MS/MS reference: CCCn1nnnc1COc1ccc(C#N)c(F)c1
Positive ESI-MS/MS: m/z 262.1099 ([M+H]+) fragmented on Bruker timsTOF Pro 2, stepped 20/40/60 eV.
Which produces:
|m/e|Relative|annotation|
|:---|:---|:---|
|85.051|11|C2H5N4+|
|95.030|4|C6H4F+|
|100.019|13||
|102.035|3||
|109.033|16|C6H4FN+|
|120.025|19|C7H3FN+|
|122.041|7|C7H5FN+|
|137.028|12||
|138.036|57|C7H5FNO+|
|148.031|10||
|150.036|32|C8H5FNO+|
|164.062|3||
|177.047|100||
|219.093|4||
|220.064|40|C9H7FN5O+|
|262.111|11|C12H13FN5O+|
Ion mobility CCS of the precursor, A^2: 166.4
